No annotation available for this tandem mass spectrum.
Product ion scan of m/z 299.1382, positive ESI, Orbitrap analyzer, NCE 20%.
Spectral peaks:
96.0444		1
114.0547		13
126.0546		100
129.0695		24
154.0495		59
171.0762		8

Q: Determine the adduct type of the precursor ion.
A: [M+H]+
Q: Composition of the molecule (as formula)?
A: C17H18N2O3
Q: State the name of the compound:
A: 1-{11-azatricyclo[6.2.1.0,2,7]undeca-2,4,6-trien-11-yl}-2-[(5-methyl-1,2-oxazol-3-yl)methoxy]ethan-1-one
Q: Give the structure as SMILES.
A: Cc1cc(COCC(=O)N2C3CCC2c2ccccc23)no1
